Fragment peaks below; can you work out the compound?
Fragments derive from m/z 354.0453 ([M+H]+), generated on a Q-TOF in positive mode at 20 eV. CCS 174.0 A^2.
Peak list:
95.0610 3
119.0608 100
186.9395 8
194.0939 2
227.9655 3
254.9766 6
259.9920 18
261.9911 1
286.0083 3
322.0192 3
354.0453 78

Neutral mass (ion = [M+H]+): 354.0453 - 1.0073 = 353.0380 Da.
Elemental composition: C14H16BrN3O3, +1.5 ppm, RDBE 8.
The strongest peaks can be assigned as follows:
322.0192 C13H13BrN3O2+, loss of methanol (CH4O)
286.0083 C11H13BrNO3+, loss of C3H4N2
259.9920 C9H11BrNO3+, loss of C5H6N2
227.9655 C8H7BrNO2+, loss of C6H10N2O
186.9395 C6H4BrO2+, loss of C8H13N3O
119.0608 C7H7N2+, loss of C7H10BrNO3
95.0610 C5H7N2+, loss of C9H10BrNO3
For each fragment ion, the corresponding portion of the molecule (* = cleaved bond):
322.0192 *C1CC(c2ncc[nH]2)N(C(=O)c2oc(Br)cc2C)C1
286.0083 *C1CC(OC)CN1C(=O)c1oc(Br)cc1C
259.9920 *C(CN(*)C(=O)c1oc(Br)cc1C)OC
186.9395 *C(=O)c1oc(Br)cc1C
The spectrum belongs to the C14H16BrN3O3 compound COC1CC(c2ncc[nH]2)N(C(=O)c2oc(Br)cc2C)C1.
Exact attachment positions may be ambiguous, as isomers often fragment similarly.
